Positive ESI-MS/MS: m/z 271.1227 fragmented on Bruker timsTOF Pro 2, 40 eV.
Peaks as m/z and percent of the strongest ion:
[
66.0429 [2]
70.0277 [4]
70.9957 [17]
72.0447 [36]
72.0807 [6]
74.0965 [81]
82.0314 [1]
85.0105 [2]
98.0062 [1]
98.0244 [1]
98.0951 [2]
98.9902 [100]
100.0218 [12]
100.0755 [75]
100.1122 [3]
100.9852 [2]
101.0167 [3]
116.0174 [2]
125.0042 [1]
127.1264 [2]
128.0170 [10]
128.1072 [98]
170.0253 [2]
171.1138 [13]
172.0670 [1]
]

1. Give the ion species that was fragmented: [M+H]+
2. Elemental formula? C11H18N4O2S
3. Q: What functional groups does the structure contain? amide
4. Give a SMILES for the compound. CCN(CC)C(=O)CCNC(=O)c1snnc1C
